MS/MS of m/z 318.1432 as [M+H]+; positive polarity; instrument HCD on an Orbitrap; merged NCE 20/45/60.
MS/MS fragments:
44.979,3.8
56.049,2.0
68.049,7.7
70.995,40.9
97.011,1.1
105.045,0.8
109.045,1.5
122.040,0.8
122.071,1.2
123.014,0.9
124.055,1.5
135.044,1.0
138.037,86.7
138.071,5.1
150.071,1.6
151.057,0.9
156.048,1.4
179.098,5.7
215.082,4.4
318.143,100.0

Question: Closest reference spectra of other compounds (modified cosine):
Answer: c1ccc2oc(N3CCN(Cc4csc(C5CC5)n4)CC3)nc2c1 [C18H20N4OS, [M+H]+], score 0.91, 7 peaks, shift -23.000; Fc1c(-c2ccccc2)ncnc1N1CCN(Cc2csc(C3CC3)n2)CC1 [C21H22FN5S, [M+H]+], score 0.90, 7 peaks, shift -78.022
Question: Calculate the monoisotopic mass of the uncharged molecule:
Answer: 317.1362
Question: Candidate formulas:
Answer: C7H18F3N9S (+0.4 ppm), C17H20FN3S (-0.9 ppm), C10H24ClN3O6 (+1.8 ppm), C12H23F3NO3P (-2.7 ppm); 18 CHNOPSFCl formulas within 5 ppm
Question: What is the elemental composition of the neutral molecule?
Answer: C17H20FN3S
Question: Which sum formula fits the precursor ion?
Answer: C17H21FN3S+
Question: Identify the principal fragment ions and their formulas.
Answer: 179.098 C10H12FN2+; 138.071 C8H9FN+; 138.037 C7H8NS+; 68.049 C4H6N+
Question: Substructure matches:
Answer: tertiary amine; aniline nitrogen; benzene ring; piperazine; thiazole; aryl fluoride
Question: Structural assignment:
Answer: Fc1ccccc1N1CCN(Cc2csc(C3CC3)n2)CC1
